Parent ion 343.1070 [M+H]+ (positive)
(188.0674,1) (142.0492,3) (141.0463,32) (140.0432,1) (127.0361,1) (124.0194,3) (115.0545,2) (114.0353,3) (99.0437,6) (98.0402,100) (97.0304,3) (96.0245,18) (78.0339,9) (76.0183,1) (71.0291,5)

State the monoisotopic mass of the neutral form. 342.0991
Formulas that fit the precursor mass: C13H18N4O5S (-0.2 ppm), C16H14F4N2O2 (+1.7 ppm), C21H17ClF2 (+3.0 ppm); 89 CHNOPSFCl formulas within 10 ppm
Identify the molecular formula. C16H14F4N2O2
What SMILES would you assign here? OCC(C)(NC(=O)c1cncc(F)c1)c1cccc(C(F)(F)F)c1
Assigned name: 5-fluoro-N-{1-hydroxy-2-[3-(trifluoromethyl)phenyl]propan-2-yl}pyridine-3-carboxamide
Which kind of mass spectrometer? Bruker timsTOF Pro 2
Which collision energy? 60 eV
Collision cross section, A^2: 181.1
